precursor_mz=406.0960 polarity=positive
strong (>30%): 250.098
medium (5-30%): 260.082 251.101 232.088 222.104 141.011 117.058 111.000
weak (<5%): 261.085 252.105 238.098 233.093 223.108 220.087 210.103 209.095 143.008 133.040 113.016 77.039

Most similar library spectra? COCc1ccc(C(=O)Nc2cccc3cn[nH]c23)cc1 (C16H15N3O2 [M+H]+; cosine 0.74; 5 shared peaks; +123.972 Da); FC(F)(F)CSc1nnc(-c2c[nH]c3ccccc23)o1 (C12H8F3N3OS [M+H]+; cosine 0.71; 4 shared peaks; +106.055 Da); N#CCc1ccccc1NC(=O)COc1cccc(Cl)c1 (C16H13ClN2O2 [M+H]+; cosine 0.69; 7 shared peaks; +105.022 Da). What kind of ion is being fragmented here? [M+H]+. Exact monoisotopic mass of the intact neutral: 405.0880. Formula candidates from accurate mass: C22H16ClN3O3 (+1.7 ppm), C17H16ClF4N3O2 (+5.0 ppm), C11H17F6NO8 (+7.1 ppm), C15H20F5NO2S2 (+7.8 ppm), C22H13F2N3O3 (-9.3 ppm); 191 CHNOPSFCl formulas within 10 ppm. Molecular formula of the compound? C22H16ClN3O3. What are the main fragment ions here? 260.082 C16H10N3O+, 250.098 C15H12N3O+, 141.011 C7H6ClO+. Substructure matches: amide; benzene ring; aryl chloride. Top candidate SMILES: O=C(COc1ccccc1Cl)Nc1ccccc1-c1nc2ccccc2[nH]c1=O. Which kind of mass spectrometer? Bruker timsTOF Pro 2. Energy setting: 40 eV. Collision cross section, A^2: 190.8.
